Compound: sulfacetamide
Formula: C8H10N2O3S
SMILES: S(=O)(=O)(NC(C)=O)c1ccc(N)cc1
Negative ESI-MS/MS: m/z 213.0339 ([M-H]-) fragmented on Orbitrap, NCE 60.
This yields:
171.0224 Th, 120 C6H7N2O2S-
156.0117 Th, 80 C6H6NO2S-
108.0450 Th, 100
107.0371 Th, 171
92.0500 Th, 81 C6H6N-
91.0421 Th, 89 C6H5N-
79.9806 Th, 287 H2NO2S-
79.9568 Th, 340 O3S-
78.9727 Th, 157 HNO2S-
63.9619 Th, 411 O2S-
61.9700 Th, 95 NOS-
58.0293 Th, 593 C2H4NO-
41.9981 Th, 1000 CNO-
